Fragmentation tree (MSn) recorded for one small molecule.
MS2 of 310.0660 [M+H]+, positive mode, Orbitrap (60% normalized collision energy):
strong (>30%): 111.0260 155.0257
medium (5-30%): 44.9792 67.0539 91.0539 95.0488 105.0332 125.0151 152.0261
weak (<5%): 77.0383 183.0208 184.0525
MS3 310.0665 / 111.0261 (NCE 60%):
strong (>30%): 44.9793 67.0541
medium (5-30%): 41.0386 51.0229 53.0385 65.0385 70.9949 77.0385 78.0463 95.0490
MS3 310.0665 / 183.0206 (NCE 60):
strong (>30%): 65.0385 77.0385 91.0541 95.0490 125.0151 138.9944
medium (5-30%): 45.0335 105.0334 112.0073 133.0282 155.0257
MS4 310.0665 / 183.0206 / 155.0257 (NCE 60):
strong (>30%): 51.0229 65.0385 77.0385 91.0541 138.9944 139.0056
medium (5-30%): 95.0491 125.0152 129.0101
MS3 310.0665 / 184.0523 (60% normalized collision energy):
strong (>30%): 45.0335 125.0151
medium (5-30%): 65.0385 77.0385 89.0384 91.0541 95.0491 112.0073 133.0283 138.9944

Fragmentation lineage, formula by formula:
C15H17ClNO2S+, minus C9H10ClNO2 gives C6H7S+
C15H17ClNO2S+, minus C6H9NS gives C9H8ClO2+, minus CO gives C8H8ClO+
C15H17ClNO2S+, minus C6H6OS gives C9H11ClNO+
1. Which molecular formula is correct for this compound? C15H16ClNO2S
2. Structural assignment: COC(=O)C(NCCc1cccs1)c1ccccc1Cl
